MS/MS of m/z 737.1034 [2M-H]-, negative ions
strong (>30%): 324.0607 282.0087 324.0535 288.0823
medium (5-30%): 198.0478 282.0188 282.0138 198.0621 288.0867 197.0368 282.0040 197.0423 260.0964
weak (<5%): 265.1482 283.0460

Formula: C15H16ClN3O4S
Instrument: Bruker timsTOF Pro 2
Collision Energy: 60 eV
Ccs: 248.6
